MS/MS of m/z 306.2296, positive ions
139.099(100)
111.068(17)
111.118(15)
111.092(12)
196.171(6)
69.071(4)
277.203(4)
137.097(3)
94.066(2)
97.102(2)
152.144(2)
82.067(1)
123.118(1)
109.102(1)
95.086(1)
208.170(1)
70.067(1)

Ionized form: [M+H]+. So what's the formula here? C16H27N5O. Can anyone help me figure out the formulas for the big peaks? 139.099 C6H11N4+, 111.118 C8H15+, 111.068 C4H7N4+. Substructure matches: amide; primary amine. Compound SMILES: C1(C(CN)C(=O)N2CCCn3nncc3C2)CCCCCC1. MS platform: Bruker timsTOF Pro 2. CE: 40 eV. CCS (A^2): 179.0.
